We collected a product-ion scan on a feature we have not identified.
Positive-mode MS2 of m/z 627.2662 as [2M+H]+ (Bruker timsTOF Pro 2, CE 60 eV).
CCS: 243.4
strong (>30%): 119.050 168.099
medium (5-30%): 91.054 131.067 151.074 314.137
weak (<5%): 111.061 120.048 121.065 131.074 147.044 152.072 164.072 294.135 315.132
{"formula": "C16H18F3NO2", "smiles": "O=C(NC1CCCCC1C(F)(F)F)C1Cc2ccccc2O1"}
